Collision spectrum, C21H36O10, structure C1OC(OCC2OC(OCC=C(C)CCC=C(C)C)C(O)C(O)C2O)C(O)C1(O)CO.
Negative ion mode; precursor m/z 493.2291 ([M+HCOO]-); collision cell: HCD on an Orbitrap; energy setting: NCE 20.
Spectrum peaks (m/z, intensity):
[59.013|0.06  71.013|0.06  89.024|0.29  101.024|0.17  113.024|0.04  119.035|0.04  131.034|0.13  143.034|0.02  149.045|0.58  161.045|0.03  179.055|0.06  191.055|0.08  251.076|0.04  447.222|1.00]
